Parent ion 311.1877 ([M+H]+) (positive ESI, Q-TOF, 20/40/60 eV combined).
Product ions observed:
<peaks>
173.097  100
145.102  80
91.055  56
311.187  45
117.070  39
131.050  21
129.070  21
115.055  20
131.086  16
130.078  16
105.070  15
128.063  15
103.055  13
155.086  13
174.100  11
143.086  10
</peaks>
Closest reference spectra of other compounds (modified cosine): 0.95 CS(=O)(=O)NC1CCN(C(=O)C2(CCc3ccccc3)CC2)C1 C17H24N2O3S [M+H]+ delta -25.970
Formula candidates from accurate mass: C18H22N4O (+3.4 ppm), C14H28ClFN2O2 (-6.2 ppm), C15H26N4OS (-7.4 ppm), C17H26O5 (+7.7 ppm), C16H32Cl2O (-8.4 ppm); 22 CHNOPSFCl formulas within 10 ppm
Top-ranked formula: C18H22N4O
Translate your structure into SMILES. O=C(N1CCC(c2nnc[nH]2)C1)C1(CCc2ccccc2)CC1
Q: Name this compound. 3-{1-[1-(2-phenylethyl)cyclopropanecarbonyl]pyrrolidin-3-yl}-4H-1,2,4-triazole
